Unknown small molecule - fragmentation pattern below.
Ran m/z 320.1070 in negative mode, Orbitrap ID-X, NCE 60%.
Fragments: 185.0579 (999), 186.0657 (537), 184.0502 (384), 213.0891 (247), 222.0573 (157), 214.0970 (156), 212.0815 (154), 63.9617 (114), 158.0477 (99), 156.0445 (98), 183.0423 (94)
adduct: [M-H]-
formula: C15H19N3O3S
groups: aniline nitrogen, sulfonamide, benzene ring
name: N-[3-(6-ethoxypyridazin-3-yl)phenyl]propane-1-sulfonamide
smiles: CCCS(=O)(=O)Nc1cccc(-c2ccc(OCC)nn2)c1
